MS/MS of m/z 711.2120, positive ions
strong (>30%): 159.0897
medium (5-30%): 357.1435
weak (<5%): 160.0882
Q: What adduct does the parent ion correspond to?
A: [2M+Na]+
Q: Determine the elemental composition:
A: C17H17FN4OS
Q: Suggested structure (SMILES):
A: Cc1c(F)ccc2sc(NC(=O)N(C)CCc3ccccn3)nc12
Q: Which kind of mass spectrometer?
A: Bruker timsTOF Pro 2
Q: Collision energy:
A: 60 eV
Q: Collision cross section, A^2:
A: 251.9
